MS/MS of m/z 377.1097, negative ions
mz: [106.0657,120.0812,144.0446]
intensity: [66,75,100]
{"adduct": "[M+Cl]-", "neutral_mass": "342.1402", "candidate_formulas": "C19H22N2O2S (+0.3 ppm), C18H24ClFO3 (+1.5 ppm), C10H23ClN6O5 (-4.5 ppm), C17H27O3PS (-4.5 ppm); 32 CHNOPSFCl formulas within 5 ppm", "formula": "C19H22N2O2S", "fragments": "120.0812 C8H10N-; 106.0657 C7H8N-", "smiles": "CCc1ccccc1NC(=O)CSCC(=O)Nc1ccc(C)cc1", "instrument": "Orbitrap ID-X", "collision_energy": "NCE 60%"}
